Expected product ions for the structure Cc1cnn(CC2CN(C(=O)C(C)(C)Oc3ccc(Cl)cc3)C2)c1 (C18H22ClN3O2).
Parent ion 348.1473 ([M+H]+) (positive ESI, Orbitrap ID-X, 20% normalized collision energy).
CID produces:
MZ I(rel) Annotation
348.1468 100 C18H23ClN3O2+
221.1523 60
220.1444 21 C12H18N3O+
192.1494 43 C11H18N3+
162.1025 8 C9H12N3+
150.1025 2 C8H12N3+
121.0759 27 C7H9N2+
